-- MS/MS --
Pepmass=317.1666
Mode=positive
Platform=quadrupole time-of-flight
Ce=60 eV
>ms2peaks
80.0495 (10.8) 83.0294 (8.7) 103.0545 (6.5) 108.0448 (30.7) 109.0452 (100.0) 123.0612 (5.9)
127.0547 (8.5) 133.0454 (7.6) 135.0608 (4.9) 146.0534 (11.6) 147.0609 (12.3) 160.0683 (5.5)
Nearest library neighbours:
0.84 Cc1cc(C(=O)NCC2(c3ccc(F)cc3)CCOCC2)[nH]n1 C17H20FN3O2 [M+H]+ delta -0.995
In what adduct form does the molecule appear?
[M+H]+
If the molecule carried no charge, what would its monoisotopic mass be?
316.1587
Formula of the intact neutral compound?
C18H21FN2O2
Seeing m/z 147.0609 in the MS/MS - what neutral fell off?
C8H14N2O2
Characteristic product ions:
109.0452 = fluorobenzyl
2D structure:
Cc1cc[nH]c1C(=O)N1CCC(CO)(Cc2ccc(F)cc2)C1
